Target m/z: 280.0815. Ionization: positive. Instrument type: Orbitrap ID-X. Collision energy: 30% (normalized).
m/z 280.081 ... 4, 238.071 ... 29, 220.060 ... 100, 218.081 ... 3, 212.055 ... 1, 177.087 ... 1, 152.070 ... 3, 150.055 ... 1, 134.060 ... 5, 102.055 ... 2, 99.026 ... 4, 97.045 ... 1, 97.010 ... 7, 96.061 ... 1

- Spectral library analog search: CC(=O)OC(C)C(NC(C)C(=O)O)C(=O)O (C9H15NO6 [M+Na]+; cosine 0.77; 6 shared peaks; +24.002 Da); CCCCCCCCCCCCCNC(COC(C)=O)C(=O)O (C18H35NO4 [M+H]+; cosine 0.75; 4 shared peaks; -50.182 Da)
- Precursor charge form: [M+H-H2O]+
- Formula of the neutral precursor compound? C12H16BNO5S
- Formula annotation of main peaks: 238.071 C10H13BNO3S+, 220.060 C10H11BNO2S+, 134.060 C8H8NO+, 99.026 C5H7S+, 97.010 C5H5S+
- SMILES: OB1OC(CC(=O)O)CCC1NC(=O)Cc1cccs1
- Name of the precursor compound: Vaborbactam
